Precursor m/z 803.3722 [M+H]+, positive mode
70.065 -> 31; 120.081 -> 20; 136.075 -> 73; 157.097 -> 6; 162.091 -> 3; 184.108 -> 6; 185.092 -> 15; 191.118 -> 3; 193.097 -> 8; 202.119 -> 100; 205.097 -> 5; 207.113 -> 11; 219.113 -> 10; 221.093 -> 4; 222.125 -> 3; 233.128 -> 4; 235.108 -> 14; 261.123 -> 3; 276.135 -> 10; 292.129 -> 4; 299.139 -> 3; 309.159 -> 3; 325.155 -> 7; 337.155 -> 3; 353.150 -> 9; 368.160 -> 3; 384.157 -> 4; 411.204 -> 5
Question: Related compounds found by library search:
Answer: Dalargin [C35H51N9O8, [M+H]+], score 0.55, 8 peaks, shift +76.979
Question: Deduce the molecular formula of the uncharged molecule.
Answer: C40H50N8O10
Question: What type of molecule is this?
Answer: Carboxylic acids and derivatives / Amino acids, peptides, and analogues
Question: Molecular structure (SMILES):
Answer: CC(NC(=O)C(N)Cc1ccc(O)cc1)C(=O)NC(Cc1ccccc1)C(=O)NCC(=O)NC(Cc1ccc(O)cc1)C(=O)N1CCCC1C(=O)NC(CO)C(N)=O
Question: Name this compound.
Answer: Dermorphin
Question: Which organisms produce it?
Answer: Agalychnis callidryas
Question: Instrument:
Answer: Orbitrap ID-X
Question: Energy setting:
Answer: NCE 30%
